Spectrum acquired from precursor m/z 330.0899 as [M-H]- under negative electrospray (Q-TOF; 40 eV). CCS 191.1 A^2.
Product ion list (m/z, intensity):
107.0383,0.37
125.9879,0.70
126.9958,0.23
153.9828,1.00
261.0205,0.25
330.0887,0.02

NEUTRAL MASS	331.0975
FRAGMENTS	153.9828 C7H3ClO2-; 125.9879 C6H3ClO-; 107.0383 C6H5NO-
FORMULA	C18H18ClNO3
RDBE	10
SMILES	O=C(Nc1ccc(OC2CCCC2)cc1)c1ccc(O)c(Cl)c1
